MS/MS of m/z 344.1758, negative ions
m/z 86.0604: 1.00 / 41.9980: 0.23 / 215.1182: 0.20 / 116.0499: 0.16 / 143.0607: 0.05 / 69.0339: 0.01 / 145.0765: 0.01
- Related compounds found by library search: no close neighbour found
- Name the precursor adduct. [M-H]-
- Enter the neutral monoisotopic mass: 345.1841
- Neutral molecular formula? C22H23N3O
- Fragment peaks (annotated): 215.1182 C13H15N2O-; 143.0607 C9H7N2-; 116.0499 C8H6N-; 86.0604 C4H8NO-; 41.9980 CNO-
- Any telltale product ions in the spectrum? 41.9980 = cyanate
- Structure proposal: CCCC(=O)N(Cc1cccc2[nH]ccc12)Cc1cccc2[nH]ccc12
- Best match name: N,N-bis(1H-indol-4-ylmethyl)butanamide
- Which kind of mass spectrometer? Orbitrap ID-X
- Which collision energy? 60% (normalized)
